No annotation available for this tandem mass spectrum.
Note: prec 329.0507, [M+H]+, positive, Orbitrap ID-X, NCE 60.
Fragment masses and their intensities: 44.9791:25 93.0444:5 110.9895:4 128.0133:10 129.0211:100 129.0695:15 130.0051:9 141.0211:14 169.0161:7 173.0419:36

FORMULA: C17H13ClN2OS
GROUPS: amide, thioether, benzene ring, pyridine, aryl chloride
SMILES: O=C(CSc1ccc2ccccc2c1)Nc1ccc(Cl)cn1
